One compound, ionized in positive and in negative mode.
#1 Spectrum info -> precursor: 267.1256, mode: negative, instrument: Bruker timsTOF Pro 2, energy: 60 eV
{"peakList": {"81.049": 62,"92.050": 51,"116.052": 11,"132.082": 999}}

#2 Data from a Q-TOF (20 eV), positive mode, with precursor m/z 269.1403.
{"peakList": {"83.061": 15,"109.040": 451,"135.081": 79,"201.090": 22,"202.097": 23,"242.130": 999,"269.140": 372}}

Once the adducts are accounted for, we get 268.1329 from 267.1256 as [M-H]-, 268.1330 from 269.1403 as [M+H]+.
Q: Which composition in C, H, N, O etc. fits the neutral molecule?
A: C15H16N4O
Q: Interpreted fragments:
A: from the [M-H]- precursor, 132.082 C9H10N-; 92.050 C6H6N-
Q: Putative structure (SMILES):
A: Cn1cc(C(=O)Nc2ccc(C(C)(C)C#N)cc2)cn1
Q: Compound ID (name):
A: N-[4-(1-cyano-1-methylethyl)phenyl]-1-methyl-1H-pyrazole-4-carboxamide
